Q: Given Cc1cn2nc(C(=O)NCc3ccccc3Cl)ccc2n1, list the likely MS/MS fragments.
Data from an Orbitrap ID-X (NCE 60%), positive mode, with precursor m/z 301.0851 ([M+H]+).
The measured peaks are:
m/z=125.0149; ab=100; annotation=C7H6Cl+ / m/z=134.0710; ab=26; annotation=C7H8N3+ / m/z=56.0492; ab=6 / m/z=89.0383; ab=2; annotation=C7H5+
